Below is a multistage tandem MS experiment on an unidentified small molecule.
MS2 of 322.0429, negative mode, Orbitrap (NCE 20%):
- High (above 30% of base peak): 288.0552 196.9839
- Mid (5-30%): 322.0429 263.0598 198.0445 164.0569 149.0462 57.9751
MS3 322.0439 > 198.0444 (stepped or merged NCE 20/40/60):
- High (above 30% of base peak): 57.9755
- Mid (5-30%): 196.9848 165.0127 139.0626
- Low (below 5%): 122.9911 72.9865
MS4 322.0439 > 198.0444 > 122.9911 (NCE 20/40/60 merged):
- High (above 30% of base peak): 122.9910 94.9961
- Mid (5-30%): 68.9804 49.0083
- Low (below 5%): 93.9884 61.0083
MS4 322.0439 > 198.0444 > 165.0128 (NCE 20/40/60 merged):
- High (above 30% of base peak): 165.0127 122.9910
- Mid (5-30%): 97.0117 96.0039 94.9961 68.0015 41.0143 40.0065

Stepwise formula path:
C12H12N5O2S2- -(C6H4OS)-> C6H8N5OS- -(H5N5)-> C6H3OS-
C12H12N5O2S2- -(C6H4OS)-> C6H8N5OS- -(CH5O)-> C5H3N5S-
1. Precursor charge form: [M-H]-
2. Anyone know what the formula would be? C12H13N5O2S2
3. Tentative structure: Cn1nccc1C(=O)NC(=S)NNC(=O)Cc1cccs1
4. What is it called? 1-methyl-N-{[2-(2-thienylacetyl)hydrazino]carbothioyl}-1H-pyrazole-5-carboxamide
